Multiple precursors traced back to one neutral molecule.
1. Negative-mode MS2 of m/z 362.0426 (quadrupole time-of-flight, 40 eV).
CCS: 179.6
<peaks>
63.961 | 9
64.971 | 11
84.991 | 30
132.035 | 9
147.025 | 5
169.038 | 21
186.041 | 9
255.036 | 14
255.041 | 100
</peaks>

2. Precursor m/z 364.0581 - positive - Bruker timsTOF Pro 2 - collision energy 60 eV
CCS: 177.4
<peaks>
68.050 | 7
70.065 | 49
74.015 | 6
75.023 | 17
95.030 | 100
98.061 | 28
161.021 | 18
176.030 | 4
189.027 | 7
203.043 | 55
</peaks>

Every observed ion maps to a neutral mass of 363.0499 from 362.0426 as [M-H]-; 363.0508 from 364.0581 as [M+H]+.
Question: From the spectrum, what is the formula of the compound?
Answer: C13H12F3N3O4S
Question: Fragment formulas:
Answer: from the [M+H]+ precursor, 203.043 C8H6F3N2O+, 161.021 C7H4F3O+, 75.023 C6H3+, 70.065 C4H8N+, 68.050 C4H6N+
Question: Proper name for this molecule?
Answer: 2-methyl-5-{3-[4-(trifluoromethoxy)phenyl]-1,2,4-oxadiazol-5-yl}-1lambda6,2-thiazolidine-1,1-dione
Question: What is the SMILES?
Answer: CN1CCC(c2nc(-c3ccc(OC(F)(F)F)cc3)no2)S1(=O)=O
